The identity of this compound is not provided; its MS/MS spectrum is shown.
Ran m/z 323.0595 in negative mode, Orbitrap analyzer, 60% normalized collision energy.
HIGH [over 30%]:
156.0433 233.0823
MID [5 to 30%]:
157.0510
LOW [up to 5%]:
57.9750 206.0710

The [M-H]- assignment implies a neutral mass of 323.0595 + 1.0073 = 324.0668 Da.
45 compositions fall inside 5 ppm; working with C16H12N4O2S (-4.1 ppm; RDBE 13).
Diagnostic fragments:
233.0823 C14H9N4-, loss of C2H2O2S
157.0510 C8H5N4-, loss of C8H6O2S
156.0433 C8H4N4-, loss of C8H7O2S
Bond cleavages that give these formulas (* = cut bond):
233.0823 *c1nnc2n(-c3ccccc3)c3ccccc3n12
157.0510 *c1nnc2n(*)c3ccccc3n12
156.0433 *c1nnc2n(*)c3ccccc3n12
Verdict: O=C(O)CSc1nnc2n(-c3ccccc3)c3ccccc3n12 (formula C16H12N4O2S).
